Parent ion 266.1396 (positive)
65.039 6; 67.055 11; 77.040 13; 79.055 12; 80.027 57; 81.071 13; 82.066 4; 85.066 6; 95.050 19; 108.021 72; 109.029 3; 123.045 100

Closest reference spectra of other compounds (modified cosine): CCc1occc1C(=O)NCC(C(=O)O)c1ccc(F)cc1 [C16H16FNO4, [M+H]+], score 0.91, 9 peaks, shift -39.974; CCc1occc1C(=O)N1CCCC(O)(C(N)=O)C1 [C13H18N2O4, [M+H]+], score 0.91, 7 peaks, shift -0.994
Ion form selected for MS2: [M+H]+
Monoisotopic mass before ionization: 265.1314
Which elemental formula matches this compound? C14H19NO4
Annotated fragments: 123.045 C7H7O2+, 108.021 C6H4O2+, 95.050 C6H7O+, 81.071 C6H9+, 80.027 C5H4O+
If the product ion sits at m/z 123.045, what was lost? C7H13NO2
Which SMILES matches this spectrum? CCc1occc1C(=O)N1CCC(CC(=O)O)CC1
MS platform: Bruker timsTOF Pro 2
Collision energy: 60 eV
Collision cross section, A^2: 160.7
